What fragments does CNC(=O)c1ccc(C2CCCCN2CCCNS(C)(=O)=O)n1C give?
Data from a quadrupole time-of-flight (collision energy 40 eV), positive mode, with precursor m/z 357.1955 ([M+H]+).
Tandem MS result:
**+++ > 30 %** 148.113 [C10H14N+] 174.092 [C11H12NO+]
**++ 5–30 %** 94.065 [C6H8N+] 120.081 [C8H10N+] 122.061 [C7H8NO+] 176.108 [C11H14NO+] 205.132 [C12H17N2O+] 231.149 [C14H19N2O+]
